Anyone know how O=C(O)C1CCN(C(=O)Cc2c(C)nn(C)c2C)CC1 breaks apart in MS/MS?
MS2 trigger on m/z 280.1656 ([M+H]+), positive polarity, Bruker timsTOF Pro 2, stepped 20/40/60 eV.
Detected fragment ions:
82.066 9 C5H8N+
109.077 2 C6H9N2+
112.076 3 C6H10NO+
123.092 100 C7H11N2+
130.087 5 C6H12NO2+
151.087 8 C8H11N2O+
280.166 94 C14H22N3O3+
Ion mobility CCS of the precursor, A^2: 170.7
